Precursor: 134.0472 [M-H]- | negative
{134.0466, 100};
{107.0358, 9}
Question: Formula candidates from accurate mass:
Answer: C5H5N5 (-0.1 ppm)
Question: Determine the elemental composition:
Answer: C5H5N5
Question: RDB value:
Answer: 6
Question: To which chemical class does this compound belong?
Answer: Purines and purine derivatives
Question: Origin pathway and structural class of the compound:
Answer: Alkaloids; Pseudoalkaloids
Question: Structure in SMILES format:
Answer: Nc1ncnc2nc[nH]c12
Question: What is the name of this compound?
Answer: adenine
Question: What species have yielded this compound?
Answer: Homo sapiens, Escherichia coli, Caenorhabditis elegans, among others
Question: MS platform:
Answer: Orbitrap ID-X
Question: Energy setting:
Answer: 20% (normalized)
